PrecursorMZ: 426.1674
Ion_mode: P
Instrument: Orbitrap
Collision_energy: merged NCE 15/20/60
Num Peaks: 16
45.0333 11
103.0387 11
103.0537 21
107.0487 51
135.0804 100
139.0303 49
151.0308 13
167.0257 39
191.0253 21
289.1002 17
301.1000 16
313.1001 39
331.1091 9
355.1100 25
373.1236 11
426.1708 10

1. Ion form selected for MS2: [M+NH4]+
2. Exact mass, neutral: 408.1340
3. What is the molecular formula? C21H25ClO6
4. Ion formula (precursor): C21H29ClNO6+
5. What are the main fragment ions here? 355.1100 C21H20ClO3+; 313.1001 C19H18ClO2+; 191.0253 C11H8ClO+; 167.0257 C9H8ClO+; 139.0303 C8H8Cl+; 135.0804 C9H11O+; 107.0487 C7H7O+; 103.0537 C8H7+
6. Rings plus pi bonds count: 9
7. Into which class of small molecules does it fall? Carbohydrates and carbohydrate conjugates
8. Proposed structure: CCOc1ccc(Cc2cc(C3OC(CO)C(O)C(O)C3O)ccc2Cl)cc1
9. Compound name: Dapagliflozin
